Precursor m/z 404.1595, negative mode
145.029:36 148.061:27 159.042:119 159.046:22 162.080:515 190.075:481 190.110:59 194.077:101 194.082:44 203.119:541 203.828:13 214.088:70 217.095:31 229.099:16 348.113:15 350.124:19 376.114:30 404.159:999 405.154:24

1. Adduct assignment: [M-H]-
2. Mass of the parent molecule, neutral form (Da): 405.1664
3. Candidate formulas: C21H22F3N3O2 (+0.9 ppm), C17H31Cl2F2NO3 (+4.6 ppm), C18H23N5O6 (+4.8 ppm), C16H25F2N5O3S (+5.3 ppm), C14H25FN7O4P (-5.4 ppm); 117 CHNOPSFCl formulas within 10 ppm
4. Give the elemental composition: C21H22F3N3O2
5. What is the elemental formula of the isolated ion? C21H21F3N3O2-
6. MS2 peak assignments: 194.077 C11H10F2N-, 190.075 C10H10N2O2-, 162.080 C9H10N2O-, 159.042 C8H6F3-
7. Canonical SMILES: O=C(c1cc(C(=O)N(Cc2ccc(C(F)(F)F)cc2)C2CC2)c[nH]1)N1CCCC1
8. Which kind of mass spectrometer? Bruker timsTOF Pro 2
9. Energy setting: 40 eV
10. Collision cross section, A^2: 204.9
